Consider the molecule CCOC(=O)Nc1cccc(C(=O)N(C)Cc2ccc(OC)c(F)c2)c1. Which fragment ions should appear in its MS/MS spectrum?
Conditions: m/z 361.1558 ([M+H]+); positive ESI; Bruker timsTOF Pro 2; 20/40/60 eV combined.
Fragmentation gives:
+, <5%: 105.0338 [C7H5O+]	96.0371 [C6H5F+]
++, 5-30%: 361.1562 [C19H22FN2O4+]	192.0663	77.0387 [C6H5+]
+++, >30%: 139.0561 [C8H8FO+]
Collision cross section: 190.1
